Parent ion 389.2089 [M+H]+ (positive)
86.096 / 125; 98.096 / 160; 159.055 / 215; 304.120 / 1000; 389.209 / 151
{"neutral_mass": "388.2012", "formula": "C22H24N6O", "groups": "amide, tertiary amine, benzene ring, pyrrolidine, imidazole, pyrazole", "smiles": "CC1CCCN1Cc1nc2ccc(NC(=O)c3ccc4c(cnn4C)c3)cc2[nH]1", "instrument": "Orbitrap ID-X", "collision_energy": "20% (normalized)"}
